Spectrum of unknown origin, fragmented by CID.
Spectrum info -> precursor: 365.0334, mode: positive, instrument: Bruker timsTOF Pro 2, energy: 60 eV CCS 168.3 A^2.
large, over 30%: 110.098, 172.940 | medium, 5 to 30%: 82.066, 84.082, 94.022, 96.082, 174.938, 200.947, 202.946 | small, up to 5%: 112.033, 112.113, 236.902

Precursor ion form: [M+H]+. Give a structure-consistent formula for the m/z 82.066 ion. C5H8N+. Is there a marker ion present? 84.082 = tetrahydropyridinium (piperidine type). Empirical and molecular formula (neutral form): C13H18BrFN2O2S. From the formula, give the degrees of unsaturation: 5. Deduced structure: CC(N)C1CCCCN1S(=O)(=O)c1cc(F)ccc1Br.
